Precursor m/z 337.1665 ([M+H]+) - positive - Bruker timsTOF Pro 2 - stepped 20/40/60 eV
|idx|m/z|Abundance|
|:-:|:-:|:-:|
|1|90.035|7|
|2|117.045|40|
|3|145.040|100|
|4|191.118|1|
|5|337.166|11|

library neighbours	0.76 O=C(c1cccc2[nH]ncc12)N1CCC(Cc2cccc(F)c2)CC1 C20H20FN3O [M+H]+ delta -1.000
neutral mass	336.1586
formula	C19H20N4O2
rdbe	12
groups	amide, methoxy, aniline nitrogen, benzene ring, piperazine, imidazole
smiles	COc1cccc(N2CCN(C(=O)c3ccc4[nH]cnc4c3)CC2)c1
name	5-[4-(3-methoxyphenyl)piperazine-1-carbonyl]-1H-1,3-benzodiazole
